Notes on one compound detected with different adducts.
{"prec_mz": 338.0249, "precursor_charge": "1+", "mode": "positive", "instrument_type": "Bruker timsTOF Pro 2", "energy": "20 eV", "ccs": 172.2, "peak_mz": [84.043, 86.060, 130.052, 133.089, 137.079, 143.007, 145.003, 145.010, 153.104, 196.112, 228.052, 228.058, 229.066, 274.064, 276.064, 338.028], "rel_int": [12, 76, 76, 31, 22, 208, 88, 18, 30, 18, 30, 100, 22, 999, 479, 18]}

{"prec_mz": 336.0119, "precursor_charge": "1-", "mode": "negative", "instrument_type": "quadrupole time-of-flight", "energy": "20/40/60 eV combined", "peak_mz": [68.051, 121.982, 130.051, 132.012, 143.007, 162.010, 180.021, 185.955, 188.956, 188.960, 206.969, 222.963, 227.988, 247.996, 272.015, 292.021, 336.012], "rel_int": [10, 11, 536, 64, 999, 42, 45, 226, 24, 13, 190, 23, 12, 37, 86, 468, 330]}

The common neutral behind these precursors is 337.0176 from 338.0249 as [M+H]+, 337.0192 from 336.0119 as [M-H]-.
Provide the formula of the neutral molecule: C12H13ClFNO5S. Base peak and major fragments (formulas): from the [M+H]+ precursor, 143.007 C7H5ClF+; 130.052 C5H8NO3+; 86.060 C4H8NO+. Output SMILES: O=C(O)C1COCCN1S(=O)(=O)Cc1c(F)cccc1Cl.
